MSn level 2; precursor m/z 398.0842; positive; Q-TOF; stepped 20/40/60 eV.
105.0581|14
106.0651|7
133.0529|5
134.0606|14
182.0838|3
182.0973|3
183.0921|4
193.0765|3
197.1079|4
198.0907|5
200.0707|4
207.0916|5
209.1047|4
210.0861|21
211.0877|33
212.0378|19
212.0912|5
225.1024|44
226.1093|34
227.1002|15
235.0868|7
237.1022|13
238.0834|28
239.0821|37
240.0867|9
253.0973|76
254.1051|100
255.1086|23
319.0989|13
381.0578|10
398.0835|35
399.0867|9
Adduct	[M+H]+
Neutral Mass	397.0766
Formula	C16H19N3O5S2
Neutral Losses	H3N (ammonia) to 381.0578
Rdbe	9
Groups	amide; aniline nitrogen; sulfonamide; benzene ring
Smiles	Cc1ccc(C(=O)Nc2ccc(C)c(S(N)(=O)=O)c2)cc1NS(C)(=O)=O
